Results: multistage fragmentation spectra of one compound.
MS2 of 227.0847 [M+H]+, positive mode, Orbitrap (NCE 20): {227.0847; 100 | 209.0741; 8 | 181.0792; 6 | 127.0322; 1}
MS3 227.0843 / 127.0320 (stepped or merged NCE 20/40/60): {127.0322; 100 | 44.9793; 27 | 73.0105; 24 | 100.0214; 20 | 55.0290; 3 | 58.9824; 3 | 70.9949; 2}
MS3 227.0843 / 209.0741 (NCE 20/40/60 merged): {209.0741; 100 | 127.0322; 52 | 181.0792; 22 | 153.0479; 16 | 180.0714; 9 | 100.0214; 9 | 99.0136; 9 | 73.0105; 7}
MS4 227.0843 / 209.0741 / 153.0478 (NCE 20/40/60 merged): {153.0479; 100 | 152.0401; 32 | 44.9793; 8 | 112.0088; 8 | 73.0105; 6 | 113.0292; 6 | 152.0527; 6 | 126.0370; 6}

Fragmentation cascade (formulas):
C10H15N2O2S+, minus C5H8O2 gives C5H7N2S+
C10H15N2O2S+, minus H2O gives C10H13N2OS+, minus C3H4O gives C7H9N2S+
{"formula": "C10H14N2O2S", "smiles": "Cc1csc(N2CCC(C(=O)O)CC2)n1"}
